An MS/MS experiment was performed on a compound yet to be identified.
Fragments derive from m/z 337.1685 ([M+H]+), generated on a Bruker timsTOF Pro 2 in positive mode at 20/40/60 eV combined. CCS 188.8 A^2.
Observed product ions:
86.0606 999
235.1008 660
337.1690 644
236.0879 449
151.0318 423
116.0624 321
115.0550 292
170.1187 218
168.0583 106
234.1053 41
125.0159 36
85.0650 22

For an [M+H]+ ion, the uncharged species has mass 337.1685 - 1.0073 = 336.1612 Da.
Formula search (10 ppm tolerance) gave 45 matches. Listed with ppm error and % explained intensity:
C18H25ClN2O2 +2.3 ppm, 100%
C17H25N2O3P +2.8 ppm, 100%
C12H20N10S +5.7 ppm, 99%
C21H21FN2O -7.6 ppm, 94%
C18H25ClN2O2 and C17H25N2O3P tie on the fragments. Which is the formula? C18H25ClN2O2 (+2.3 ppm, RDBE 7).
Explaining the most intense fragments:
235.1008 C13H16ClN2+, loss of C5H10O2
151.0318 C9H8Cl+, loss of C9H18N2O2
116.0624 C9H8+, loss of C9H18ClN2O2
115.0550 C9H7+, loss of C9H19ClN2O2
86.0606 C4H8NO+, loss of C14H18ClNO
Top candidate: N-[2-(2-chlorophenyl)cyclopropyl]-4-(2,2-dimethylpropanamido)butanamide, C18H25ClN2O2, SMILES CC(C)(C)C(=O)NCCCC(=O)NC1CC1c1ccccc1Cl
This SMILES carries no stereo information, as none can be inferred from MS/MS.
